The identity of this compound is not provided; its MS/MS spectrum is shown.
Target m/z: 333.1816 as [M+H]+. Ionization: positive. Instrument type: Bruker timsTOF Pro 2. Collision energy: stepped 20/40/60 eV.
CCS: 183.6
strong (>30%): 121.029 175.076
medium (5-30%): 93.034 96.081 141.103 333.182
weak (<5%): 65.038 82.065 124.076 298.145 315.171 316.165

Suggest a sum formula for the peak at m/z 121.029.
C7H5O2+
State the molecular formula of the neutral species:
C18H24N2O4
RDBE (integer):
8
Anyone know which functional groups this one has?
amide, alcohol, benzene ring, piperidine
Top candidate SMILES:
NC(=O)CC1(O)CCCN(C(=O)c2ccc(OC3CCC3)cc2)C1
